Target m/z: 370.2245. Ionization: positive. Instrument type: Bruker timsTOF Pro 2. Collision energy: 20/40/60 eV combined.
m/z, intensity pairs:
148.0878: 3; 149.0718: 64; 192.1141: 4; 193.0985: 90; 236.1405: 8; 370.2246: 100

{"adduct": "[M+H]+", "formula": "C20H27N5O2", "smiles": "Cc1ccnc(N2CCN(C(=O)c3nn(C)c4c3CC(C)OC4C)CC2)c1"}
